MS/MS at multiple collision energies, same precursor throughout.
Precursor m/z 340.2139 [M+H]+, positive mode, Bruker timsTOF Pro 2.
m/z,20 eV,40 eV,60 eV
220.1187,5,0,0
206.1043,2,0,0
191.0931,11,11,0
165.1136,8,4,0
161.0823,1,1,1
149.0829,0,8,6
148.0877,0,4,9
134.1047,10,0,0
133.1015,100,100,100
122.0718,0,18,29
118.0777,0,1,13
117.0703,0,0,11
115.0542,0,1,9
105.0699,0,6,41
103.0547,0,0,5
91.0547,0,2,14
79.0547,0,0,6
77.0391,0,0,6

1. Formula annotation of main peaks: 191.0931 C9H11N4O+, 133.1015 C10H13+, 122.0718 C6H8N3+, 118.0777 C9H10+, 117.0703 C9H9+, 105.0699 C8H9+, 91.0547 C7H7+
2. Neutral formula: C19H25N5O
3. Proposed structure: Cc1cc(C)c(CNC(=O)N2CCN(c3ncccn3)CC2)c(C)c1
